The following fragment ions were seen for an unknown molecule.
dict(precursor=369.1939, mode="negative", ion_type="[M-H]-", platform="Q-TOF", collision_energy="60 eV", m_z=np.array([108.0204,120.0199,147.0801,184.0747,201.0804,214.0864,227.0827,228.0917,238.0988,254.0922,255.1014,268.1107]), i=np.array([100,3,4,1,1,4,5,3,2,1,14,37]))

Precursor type [M-H]-; M(neutral) = 369.1939 + 1.0073 = 370.2012 Da.
Within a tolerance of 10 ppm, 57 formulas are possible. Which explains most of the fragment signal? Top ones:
C20H26N4O3 +1.9 ppm, 100%
C15H27ClN8O +4.2 ppm, 98%
C14H27N8O2P +4.6 ppm, 96%
C13H23FN10O2 +6.0 ppm, 97%
The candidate C20H26N4O3 wins on explained fragment intensity; error +1.9 ppm, RDBE 10.
MS2 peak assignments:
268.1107 C15H14N3O2-, loss of C5H11NO
227.0827 C13H11N2O2-, loss of C7H14N2O
147.0801 C10H11O-, loss of C10H14N4O2
120.0199 C5H2N3O-, loss of C15H23NO2
108.0204 C4H2N3O-, loss of C16H23NO2
Verdict: n1(CCN2CCOCC2)cc(NC(=O)c2cccc(C3CCOC3)c2)cn1 (formula C20H26N4O3).
